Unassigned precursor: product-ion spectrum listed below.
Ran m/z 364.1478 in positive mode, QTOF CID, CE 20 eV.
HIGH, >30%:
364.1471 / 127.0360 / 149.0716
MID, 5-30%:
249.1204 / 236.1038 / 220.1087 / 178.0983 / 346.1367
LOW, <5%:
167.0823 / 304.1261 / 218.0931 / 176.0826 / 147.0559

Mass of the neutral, [M+H]+ basis: 364.1478 - 1.0073 = 363.1405 Da
Taking C18H19F2N3O3 from the 82 candidates at 10 ppm (+3.0 ppm error, RDBE 10).
Taking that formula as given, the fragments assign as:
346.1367 C18H18F2N3O2+, loss of water (H2O)
304.1261 C16H16F2N3O+, loss of acetic acid (C2H4O2)
236.1038 C11H14N3O3+, loss of C7H6F2
127.0360 C7H5F2+, loss of C11H15N3O3
Likely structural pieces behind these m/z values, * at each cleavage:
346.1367 *C(=O)CCN(Cc1ccc(F)c(F)c1)C(=O)c1n[nH]c2c1CCCC2
304.1261 *CN(Cc1ccc(F)c(F)c1)C(=O)c1n[nH]c2c1CCCC2
236.1038 *N(CCC(=O)O)C(=O)c1n[nH]c2c1CCCC2
127.0360 *Cc1ccc(F)c(F)c1
Solution: 3-{N-[(3,4-difluorophenyl)methyl]-1-(4,5,6,7-tetrahydro-1H-indazol-3-yl)formamido}propanoic acid (C18H19F2N3O3), SMILES O=C(O)CCN(Cc1ccc(F)c(F)c1)C(=O)c1n[nH]c2c1CCCC2.
